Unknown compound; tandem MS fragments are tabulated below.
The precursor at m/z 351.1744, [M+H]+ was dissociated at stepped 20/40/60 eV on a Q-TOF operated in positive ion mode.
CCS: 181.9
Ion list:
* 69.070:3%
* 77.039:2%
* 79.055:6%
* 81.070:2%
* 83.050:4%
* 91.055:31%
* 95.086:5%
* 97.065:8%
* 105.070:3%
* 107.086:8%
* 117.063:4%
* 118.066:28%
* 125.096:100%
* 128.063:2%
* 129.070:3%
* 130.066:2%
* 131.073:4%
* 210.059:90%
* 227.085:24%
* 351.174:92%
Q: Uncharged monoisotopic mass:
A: 350.1664
Q: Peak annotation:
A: 210.059 C10H12NO2S+; 125.096 C8H13O+; 91.055 C7H7+
Q: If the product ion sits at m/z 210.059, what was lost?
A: C8H15NO
Q: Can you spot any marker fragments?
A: 91.055 = benzyl/tropylium
Q: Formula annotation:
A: C18H26N2O3S
Q: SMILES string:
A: CC1(C)C(NCc2cccc(N3CCCS3(=O)=O)c2)C2CCOC21
